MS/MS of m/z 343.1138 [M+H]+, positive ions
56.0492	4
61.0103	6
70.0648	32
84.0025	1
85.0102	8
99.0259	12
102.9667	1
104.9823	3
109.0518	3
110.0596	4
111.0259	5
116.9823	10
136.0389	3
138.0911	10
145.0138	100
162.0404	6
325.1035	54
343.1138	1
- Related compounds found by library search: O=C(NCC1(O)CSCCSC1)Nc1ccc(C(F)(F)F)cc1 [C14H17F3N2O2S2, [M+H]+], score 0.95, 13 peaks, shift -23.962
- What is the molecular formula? C15H22N2O3S2
- Precursor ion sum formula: C15H23N2O3S2+
- What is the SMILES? CCOc1ccccc1NC(=O)NCC1(O)CSCCSC1
- Which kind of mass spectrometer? Orbitrap ID-X
- CE: NCE 15/20/60 merged
